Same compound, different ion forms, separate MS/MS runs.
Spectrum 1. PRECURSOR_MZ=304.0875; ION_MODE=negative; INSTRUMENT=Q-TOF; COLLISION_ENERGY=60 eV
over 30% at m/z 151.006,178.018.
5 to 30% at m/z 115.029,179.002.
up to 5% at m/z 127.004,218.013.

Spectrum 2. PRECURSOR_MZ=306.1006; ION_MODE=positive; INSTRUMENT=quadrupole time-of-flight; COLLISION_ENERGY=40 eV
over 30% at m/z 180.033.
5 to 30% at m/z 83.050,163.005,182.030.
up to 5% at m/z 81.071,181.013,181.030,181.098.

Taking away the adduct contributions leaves 305.0948 from 304.0875 as [M-H]-, 305.0933 from 306.1006 as [M+H]+.
Formula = C15H16ClN3O2
Fragments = from the [M+H]+ precursor, 180.033 C8H7ClN3+; 163.005 C8H4ClN2+; 83.050 C5H7O+
Smiles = O=C(CCC1CCOC1)Nc1ccc2cc(Cl)cnc2n1
